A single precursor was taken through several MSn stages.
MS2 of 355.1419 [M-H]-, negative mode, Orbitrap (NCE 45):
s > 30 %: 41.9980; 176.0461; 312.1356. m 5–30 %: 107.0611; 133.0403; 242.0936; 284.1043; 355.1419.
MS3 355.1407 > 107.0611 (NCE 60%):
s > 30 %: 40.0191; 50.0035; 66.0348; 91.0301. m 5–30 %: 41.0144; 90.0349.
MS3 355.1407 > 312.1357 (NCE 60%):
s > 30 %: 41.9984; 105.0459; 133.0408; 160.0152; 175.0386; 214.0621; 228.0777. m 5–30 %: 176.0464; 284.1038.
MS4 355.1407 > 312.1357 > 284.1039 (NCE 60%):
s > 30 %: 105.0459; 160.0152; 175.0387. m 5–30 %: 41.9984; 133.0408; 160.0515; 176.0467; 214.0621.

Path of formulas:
C18H19N4O4- -(CHNO)-> C17H18N3O3- -(C2H4)-> C15H14N3O3-
1. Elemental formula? C18H20N4O4
2. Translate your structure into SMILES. Cc1cc(C(=O)NC2C3CCOC3C23CCC3)nc2[nH]c(=O)[nH]c(=O)c12
